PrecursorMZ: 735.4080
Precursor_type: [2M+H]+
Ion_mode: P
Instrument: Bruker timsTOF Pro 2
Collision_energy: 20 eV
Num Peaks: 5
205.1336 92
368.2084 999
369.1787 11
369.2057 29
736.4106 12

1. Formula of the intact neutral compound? C20H25N5O2
2. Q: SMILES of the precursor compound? Cc1ccc(CN2CCC(NC(=O)NC3CCc4[nH]ncc4C3)C2=O)cc1
